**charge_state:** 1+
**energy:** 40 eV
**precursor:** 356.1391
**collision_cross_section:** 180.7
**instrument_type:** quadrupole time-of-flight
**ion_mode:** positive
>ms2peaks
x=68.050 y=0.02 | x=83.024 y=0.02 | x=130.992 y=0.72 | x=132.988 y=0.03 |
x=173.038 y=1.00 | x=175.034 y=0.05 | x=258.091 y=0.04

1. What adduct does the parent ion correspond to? [M+H]+
2. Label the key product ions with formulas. 258.091 C10H16N3O3S+, 130.992 C3H3N2O2S+
3. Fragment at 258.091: C10H16N3O3S+
4. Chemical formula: C14H21N5O4S
5. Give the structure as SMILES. CCc1noc(C2CC(O)CN2S(=O)(=O)c2cnn(C(C)C)c2)n1
